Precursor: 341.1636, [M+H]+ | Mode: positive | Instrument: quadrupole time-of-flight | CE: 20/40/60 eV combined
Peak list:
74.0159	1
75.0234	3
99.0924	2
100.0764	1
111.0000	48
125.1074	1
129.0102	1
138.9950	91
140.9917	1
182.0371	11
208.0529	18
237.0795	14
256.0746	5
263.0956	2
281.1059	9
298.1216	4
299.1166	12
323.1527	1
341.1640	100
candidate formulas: C17H25ClN2O3 (+2.8 ppm), C15H22ClFN6 (-4.5 ppm), C18H20N4O3 (+8.2 ppm); 49 CHNOPSFCl formulas within 10 ppm
formula: C17H25ClN2O3
fragments: 208.0529 C11H11ClNO+, 138.9950 C7H4ClO+, 111.0000 C6H4Cl+
groups: amide; alcohol; tertiary amine; benzene ring; piperazine; aryl chloride
smiles: CC(C)OCC(O)CN1CCN(C(=O)c2cccc(Cl)c2)CC1
